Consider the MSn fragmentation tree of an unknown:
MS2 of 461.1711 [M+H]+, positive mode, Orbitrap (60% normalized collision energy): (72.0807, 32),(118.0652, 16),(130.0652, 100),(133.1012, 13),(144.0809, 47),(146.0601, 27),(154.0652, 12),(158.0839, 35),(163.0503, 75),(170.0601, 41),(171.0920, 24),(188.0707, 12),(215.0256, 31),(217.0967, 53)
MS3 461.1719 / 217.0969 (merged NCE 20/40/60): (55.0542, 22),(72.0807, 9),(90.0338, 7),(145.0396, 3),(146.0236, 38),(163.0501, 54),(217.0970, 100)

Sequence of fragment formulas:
C26H25N2O6+, minus C14H12O4 gives C12H13N2O2+
FORMULA	C26H24N2O6
SMILES	O=C(COc1ccc2c3c(c(=O)oc2c1)CCCC3)NC(Cc1c[nH]c2ccccc12)C(=O)O
